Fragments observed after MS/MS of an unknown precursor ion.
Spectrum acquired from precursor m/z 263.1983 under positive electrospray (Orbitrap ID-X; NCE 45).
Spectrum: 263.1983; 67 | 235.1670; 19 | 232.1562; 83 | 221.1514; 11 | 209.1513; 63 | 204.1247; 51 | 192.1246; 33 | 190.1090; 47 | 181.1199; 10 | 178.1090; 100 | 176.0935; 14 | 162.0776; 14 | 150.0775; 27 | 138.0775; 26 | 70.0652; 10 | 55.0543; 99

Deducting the [M+H]+ adduct from the precursor gives 263.1983 - 1.0073 = 262.1910 Da.
Considering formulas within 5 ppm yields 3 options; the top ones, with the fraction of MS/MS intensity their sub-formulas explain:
C15H25F3 +0.7 ppm, 33%
C13H22N6 +1.6 ppm, 100%
C10H23FN6O -2.7 ppm, 18%
m/z 178.1090 fits C13H22N6 (as C8H12N5+) and rules out C15H25F3.
Going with C13H22N6 here - most fragments fit it, +1.6 ppm off, RDBE 6.
Reading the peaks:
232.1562 C12H18N5+, loss of methylamine (CH5N)
209.1513 C9H17N6+, loss of C4H6
204.1247 C10H14N5+, loss of C3H9N
192.1246 C9H14N5+, loss of C4H9N
190.1090 C9H12N5+, loss of C4H11N
178.1090 C8H12N5+, loss of C5H11N
150.0775 C6H8N5+, loss of C7H15N
138.0775 C5H8N5+, loss of C8H15N
55.0543 C4H7+, loss of C9H16N6
Portions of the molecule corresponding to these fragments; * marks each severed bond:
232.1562 *C1CCN(c2cc(NCC3CC3)nc(N)n2)C1
209.1513 *Nc1cc(N2CCC(NC)C2)nc(N)n1
192.1246 *c1cc(N2CCC(NC)C2)nc(N)n1
190.1090 *c1cc(N2CCC(NC)C2)nc(N)n1
Verdict: Adriforant, formula C13H22N6, SMILES CNC1CCN(c2cc(NCC3CC3)nc(N)n2)C1.
This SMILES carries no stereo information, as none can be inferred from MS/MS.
